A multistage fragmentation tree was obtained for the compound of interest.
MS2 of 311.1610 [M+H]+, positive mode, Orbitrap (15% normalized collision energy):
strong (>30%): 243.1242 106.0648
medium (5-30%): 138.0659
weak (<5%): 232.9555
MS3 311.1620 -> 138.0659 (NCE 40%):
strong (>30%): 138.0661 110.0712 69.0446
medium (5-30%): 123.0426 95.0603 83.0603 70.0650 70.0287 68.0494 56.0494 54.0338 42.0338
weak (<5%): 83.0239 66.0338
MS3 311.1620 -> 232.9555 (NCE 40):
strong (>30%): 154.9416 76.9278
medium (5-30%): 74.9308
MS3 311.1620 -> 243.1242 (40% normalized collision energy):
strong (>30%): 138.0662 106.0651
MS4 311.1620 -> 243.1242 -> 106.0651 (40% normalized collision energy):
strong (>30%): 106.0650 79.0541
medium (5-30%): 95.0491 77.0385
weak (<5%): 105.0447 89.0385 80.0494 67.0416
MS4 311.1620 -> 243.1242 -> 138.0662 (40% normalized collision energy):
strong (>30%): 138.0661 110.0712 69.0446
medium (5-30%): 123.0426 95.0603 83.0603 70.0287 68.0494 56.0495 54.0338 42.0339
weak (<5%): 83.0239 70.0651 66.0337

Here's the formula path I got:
C16H19N6O+ -(C10H11N3)-> C6H8N3O+
C16H19N6O+ -(C3H4N2)-> C13H15N4O+ -(C6H7N3O)-> C7H8N+
C16H19N6O+ -(C3H4N2)-> C13H15N4O+ -(C7H7N)-> C6H8N3O+
What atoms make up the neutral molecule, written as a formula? C16H18N6O. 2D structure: Cc1cc(NC(=O)Nc2ccc(Cn3ccnc3)cc2)nn1C.
